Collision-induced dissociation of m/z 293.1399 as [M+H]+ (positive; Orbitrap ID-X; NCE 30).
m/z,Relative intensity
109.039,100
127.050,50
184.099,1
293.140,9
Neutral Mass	292.1324
Candidate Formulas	C9H18ClFN8 (-0.3 ppm), C17H16N4O (+0.7 ppm), C17H24S2 (+2.3 ppm); 11 CHNOPSFCl formulas within 5 ppm
Formula	C17H16N4O
Precursor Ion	C17H17N4O+
Fragments	109.039 C5H5N2O+
Smiles	Cn1ccc(C(=O)Nc2ccc(Cc3ccncc3)cc2)n1
